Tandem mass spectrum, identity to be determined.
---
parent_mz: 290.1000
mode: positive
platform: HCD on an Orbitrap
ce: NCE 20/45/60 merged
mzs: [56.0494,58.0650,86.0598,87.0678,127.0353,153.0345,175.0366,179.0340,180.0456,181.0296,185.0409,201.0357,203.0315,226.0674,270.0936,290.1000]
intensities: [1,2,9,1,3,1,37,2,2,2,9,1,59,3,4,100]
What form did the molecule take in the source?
[M+H]+
Deduce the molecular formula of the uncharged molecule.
C13H14F3NO3
Enter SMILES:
O=C(O)c1ccc(CN2CCOCC2)c(C(F)(F)F)c1
